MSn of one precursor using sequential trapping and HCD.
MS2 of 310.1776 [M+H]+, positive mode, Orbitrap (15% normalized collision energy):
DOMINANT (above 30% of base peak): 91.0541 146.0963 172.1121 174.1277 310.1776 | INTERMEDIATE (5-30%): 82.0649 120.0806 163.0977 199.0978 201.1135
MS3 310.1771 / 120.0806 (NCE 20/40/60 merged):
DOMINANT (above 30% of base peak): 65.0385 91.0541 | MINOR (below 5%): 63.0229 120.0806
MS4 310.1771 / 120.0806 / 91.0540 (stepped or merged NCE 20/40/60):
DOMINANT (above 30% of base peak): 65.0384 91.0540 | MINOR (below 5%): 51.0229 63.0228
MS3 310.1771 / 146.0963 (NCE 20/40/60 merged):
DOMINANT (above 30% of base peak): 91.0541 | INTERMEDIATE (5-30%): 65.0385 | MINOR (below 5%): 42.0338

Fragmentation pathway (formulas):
C16H20N7+, minus C8H10N6 gives C8H10N+, minus CH3N gives C7H7+
C16H20N7+, minus C6H8N6 gives C10H12N+
Q: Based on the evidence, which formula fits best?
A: C16H19N7
Q: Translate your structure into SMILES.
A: c1ccc(CN2CCC(Nc3ccc4nnnn4n3)CC2)cc1
